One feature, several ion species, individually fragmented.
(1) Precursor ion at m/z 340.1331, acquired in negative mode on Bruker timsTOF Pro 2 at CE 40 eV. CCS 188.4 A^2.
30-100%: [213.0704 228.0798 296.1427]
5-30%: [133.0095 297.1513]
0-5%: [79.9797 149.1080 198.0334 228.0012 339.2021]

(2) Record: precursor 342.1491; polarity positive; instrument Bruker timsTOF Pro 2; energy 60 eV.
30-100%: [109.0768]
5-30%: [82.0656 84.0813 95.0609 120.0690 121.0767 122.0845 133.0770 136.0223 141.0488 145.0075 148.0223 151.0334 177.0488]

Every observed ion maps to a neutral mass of 341.1404 from 340.1331 as [M-H]-, 341.1418 from 342.1491 as [M+H]+.
1. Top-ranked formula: C15H23N3O4S
2. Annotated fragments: from the [M-H]- precursor, 296.1427 C14H22N3O2S-, 228.0798 C9H14N3O2S-, 213.0704 C9H13N2O2S-
3. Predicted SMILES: C1CCCC1c1nn(C)cc1S(=O)(=O)N1CCCC(C(=O)O)C1
